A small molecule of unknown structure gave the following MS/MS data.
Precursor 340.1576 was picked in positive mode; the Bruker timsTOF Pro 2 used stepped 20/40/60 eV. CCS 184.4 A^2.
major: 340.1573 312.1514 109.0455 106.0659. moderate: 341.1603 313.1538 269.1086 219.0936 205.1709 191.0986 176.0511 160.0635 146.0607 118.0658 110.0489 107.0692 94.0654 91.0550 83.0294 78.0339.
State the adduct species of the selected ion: [M+H]+
MONOISOTOPIC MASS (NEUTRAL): 339.1495
Which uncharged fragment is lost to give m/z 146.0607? C9H11FN4
Peaks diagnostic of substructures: 109.0455 = fluorobenzyl
Which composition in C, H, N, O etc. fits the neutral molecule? C18H18FN5O
Inferred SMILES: CN(CCc1ccccn1)C(=O)c1cn(Cc2cccc(F)c2)nn1
